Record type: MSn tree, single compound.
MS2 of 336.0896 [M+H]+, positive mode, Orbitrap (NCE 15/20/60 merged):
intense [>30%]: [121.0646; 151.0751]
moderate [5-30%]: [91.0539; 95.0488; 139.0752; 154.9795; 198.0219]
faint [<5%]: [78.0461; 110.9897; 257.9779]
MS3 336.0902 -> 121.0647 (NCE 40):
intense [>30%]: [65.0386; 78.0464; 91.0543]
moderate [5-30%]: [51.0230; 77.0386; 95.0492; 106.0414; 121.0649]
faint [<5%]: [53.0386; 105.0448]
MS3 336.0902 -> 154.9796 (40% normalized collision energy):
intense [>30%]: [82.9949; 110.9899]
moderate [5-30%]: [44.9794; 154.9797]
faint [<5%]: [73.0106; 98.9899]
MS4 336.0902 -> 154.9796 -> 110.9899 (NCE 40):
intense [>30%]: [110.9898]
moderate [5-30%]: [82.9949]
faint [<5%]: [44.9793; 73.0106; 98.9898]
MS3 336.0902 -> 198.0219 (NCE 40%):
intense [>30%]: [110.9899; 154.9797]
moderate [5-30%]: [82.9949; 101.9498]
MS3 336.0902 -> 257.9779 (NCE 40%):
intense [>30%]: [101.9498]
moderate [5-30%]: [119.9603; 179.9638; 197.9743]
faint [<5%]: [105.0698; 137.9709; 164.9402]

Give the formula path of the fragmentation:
C16H18NO5S+ -(C8H9NO4S)-> C8H9O+
C16H18NO5S+ -(C10H15NO2)-> C6H3O3S+ -(CO2)-> C5H3OS+
C16H18NO5S+ -(C8H10O2)-> C8H8NO3S+
Formula: C16H17NO5S. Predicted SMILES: COc1ccc(CN(C)C(=O)c2ccc(C(=O)O)s2)c(OC)c1.
